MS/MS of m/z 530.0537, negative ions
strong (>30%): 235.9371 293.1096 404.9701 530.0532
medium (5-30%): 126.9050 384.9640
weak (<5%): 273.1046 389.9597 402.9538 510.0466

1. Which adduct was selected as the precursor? [M-H]-
2. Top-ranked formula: C21H21F3IN3O2
3. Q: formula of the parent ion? C21H20F3IN3O2-
4. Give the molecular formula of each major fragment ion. 235.9371 C6H4FIN-; 126.9050 I-
5. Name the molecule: Cobimetinib
6. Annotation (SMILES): O=C(c1ccc(F)c(F)c1Nc1ccc(I)cc1F)N1CC(O)(C2CCCCN2)C1
7. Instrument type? Orbitrap ID-X
8. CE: 20% (normalized)
